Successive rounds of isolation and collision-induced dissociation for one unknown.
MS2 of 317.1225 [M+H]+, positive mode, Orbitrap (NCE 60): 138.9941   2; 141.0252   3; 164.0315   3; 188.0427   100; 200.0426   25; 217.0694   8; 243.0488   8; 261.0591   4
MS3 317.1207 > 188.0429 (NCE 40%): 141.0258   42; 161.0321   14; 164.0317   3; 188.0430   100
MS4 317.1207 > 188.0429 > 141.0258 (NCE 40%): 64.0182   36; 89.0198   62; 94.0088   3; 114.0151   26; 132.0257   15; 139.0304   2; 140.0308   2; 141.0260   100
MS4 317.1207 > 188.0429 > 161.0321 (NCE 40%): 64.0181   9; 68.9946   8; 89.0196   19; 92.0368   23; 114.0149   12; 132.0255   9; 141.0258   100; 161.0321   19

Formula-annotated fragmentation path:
C13H16F3N4O2+ -(C6H11NO2)-> C7H5F3N3+ -(CH2FN)-> C6H3F2N2+
C13H16F3N4O2+ -(C6H11NO2)-> C7H5F3N3+ -(CHN)-> C6H4F3N2+
1. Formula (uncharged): C13H15F3N4O2
2. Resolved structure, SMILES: C(F)(F)(F)c1ccn2c(CNC(=O)OC(C)(C)C)nnc2c1
